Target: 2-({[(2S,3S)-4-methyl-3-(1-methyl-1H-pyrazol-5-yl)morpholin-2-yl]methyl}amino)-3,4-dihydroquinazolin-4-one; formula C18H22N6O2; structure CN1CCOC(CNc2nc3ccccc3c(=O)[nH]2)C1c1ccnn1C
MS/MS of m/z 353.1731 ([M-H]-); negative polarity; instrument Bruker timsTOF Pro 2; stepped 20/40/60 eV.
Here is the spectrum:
HIGH, > 30 % | 353.1733,279.1132
MID, 5–30 % | 184.0524,278.1053,160.0524
LOW, ≤ 5 % | 264.0895,251.0940
CCS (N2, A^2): 185.2
